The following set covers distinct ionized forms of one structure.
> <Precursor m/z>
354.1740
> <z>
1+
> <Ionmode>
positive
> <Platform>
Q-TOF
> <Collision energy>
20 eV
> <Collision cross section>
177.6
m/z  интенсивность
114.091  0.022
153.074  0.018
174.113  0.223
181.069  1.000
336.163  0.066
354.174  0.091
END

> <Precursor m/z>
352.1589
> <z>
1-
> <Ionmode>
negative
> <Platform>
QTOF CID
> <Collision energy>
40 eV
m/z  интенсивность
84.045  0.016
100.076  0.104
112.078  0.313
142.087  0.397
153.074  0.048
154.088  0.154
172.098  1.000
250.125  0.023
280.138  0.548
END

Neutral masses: 353.1667 from 354.1740 as [M+H]+, 353.1662 from 352.1589 as [M-H]-.
1. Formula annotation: C18H27NO4S
2. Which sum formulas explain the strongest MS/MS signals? from the [M-H]- precursor, 280.138 C15H22NO2S-; 172.098 C8H14NO3-; 154.088 C8H12NO2-; 142.087 C7H12NO2-; 112.078 C6H10NO-
3. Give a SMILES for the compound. Cc1cc(CCCC(=O)N(CCC(=O)O)C2CCOCC2)c(C)s1
